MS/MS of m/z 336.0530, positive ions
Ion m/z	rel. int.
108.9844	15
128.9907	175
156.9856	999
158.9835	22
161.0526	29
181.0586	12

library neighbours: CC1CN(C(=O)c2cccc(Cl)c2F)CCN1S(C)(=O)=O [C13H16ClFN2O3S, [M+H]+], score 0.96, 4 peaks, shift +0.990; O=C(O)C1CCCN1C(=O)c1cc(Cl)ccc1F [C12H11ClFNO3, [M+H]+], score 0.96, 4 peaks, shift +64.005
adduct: [M+H]+
formula: C13H10ClF4N3O
fragments: 156.9856 C7H3ClFO+; 128.9907 C6H3ClF+
smiles: Cc1c(C(F)(F)F)nn(C)c1NC(=O)c1ccc(F)c(Cl)c1
name: 3-chloro-N-[1,4-dimethyl-3-(trifluoromethyl)-1H-pyrazol-5-yl]-4-fluorobenzamide
instrument: Bruker timsTOF Pro 2
collision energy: 40 eV
ccs: 174.2
